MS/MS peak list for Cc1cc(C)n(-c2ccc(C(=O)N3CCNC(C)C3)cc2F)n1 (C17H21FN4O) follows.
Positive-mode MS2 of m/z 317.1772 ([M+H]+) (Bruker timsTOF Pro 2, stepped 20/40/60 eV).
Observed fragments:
- 30-100%: 217.0779 317.1780
- 5-30%: 148.0565 189.0826 190.0899
- 0-5%: 101.0388 121.0450 128.0498 135.0473 146.0514 147.0500 150.0607 162.0715 169.0765 174.0603 176.0511 177.0482 188.0757 219.0897 246.1040
